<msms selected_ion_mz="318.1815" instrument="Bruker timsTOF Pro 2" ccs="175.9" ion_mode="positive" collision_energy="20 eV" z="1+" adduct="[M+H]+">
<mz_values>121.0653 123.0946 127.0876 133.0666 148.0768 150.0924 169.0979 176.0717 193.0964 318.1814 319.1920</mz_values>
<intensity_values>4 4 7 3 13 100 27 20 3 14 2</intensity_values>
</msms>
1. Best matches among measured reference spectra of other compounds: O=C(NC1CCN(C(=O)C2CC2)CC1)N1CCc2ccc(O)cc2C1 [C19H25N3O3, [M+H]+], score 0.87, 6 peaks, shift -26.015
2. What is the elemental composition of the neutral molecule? C17H23N3O3
3. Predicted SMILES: CC(=O)N1CCC(NC(=O)N2CCC=C(c3ccco3)C2)CC1
